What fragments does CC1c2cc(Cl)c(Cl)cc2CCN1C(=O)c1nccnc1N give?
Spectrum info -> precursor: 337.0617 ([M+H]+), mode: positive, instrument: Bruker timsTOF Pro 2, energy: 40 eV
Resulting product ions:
[67.029, 0.08]; [94.040, 1.00]; [96.056, 0.72]; [122.035, 0.18]; [129.070, 0.16]; [164.039, 0.17]; [214.019, 0.36]
CCS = 184.5
